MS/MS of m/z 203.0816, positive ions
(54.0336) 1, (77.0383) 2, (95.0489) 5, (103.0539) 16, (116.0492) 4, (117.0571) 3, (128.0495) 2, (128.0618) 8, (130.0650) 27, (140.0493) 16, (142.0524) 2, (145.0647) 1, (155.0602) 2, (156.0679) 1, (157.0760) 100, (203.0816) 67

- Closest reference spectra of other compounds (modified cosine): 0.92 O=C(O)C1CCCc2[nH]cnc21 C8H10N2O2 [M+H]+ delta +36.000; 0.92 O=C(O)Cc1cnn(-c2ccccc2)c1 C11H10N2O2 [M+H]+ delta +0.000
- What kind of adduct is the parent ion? [M+H]+
- Possible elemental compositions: C11H10N2O2 (+0.5 ppm), C8H14ClF3 (+3.5 ppm), C6H13F3N2S (-4.1 ppm), C6H11ClN6 (+4.7 ppm)
- Predicted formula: C11H10N2O2
- What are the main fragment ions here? 157.0760 C10H9N2+, 140.0493 C10H6N+
- Which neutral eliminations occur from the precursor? CH2O2 (formic acid (or H2O + CO)) to 157.0760
- Diagnostic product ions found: 77.0383 = phenyl
- Calc. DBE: 8
- Output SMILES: O=C(O)Cc1cn[nH]c1-c1ccccc1
- Instrument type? Orbitrap ID-X
- CE: NCE 20/30/45/60 merged
